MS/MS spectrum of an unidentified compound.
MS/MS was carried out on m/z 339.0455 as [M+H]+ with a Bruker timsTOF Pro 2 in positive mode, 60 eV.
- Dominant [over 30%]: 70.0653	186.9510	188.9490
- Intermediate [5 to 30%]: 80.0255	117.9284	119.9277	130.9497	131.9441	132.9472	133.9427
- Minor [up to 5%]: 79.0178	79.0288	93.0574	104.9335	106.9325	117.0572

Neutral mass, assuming [M+H]+: 339.0455 - 1.0073 = 338.0382 Da.
Elemental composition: C13H15BrN4O2, +1.1 ppm, RDBE 8.
Fragment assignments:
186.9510 C5H4BrN2O+, loss of C8H12N2O
93.0574 C6H7N+, loss of C7H9BrN3O2
79.0178 C5H3O+, loss of C8H13BrN4O
70.0653 C4H8N+, loss of C9H8BrN3O2; pyrrolinium (proline/pyrrolidine immonium)
Substructure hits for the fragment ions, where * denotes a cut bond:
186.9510 *C(=O)c1[nH]nc(C)c1Br
70.0653 *C1CCCN1*
Conclusion: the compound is Cc1cc(C2CCCN2C(=O)c2[nH]nc(C)c2Br)no1, formula C13H15BrN4O2.
